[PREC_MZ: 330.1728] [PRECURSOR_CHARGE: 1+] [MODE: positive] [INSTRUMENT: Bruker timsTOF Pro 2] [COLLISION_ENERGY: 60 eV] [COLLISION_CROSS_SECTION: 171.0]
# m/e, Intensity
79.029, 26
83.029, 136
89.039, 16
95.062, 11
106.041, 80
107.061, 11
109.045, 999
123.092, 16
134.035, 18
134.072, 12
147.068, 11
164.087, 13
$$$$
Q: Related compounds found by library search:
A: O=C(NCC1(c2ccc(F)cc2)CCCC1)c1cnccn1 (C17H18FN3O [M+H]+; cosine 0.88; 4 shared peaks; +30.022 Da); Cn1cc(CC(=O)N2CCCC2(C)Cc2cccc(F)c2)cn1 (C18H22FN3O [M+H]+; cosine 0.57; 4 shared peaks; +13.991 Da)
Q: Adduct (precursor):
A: [M+H]+
Q: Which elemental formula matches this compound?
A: C17H20FN5O
Q: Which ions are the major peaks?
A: 109.045 C7H6F+
Q: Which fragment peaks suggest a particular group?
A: 109.045 = fluorobenzyl
Q: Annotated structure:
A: NC(=O)c1cncc(N2CCCN(Cc3ccccc3F)CC2)n1
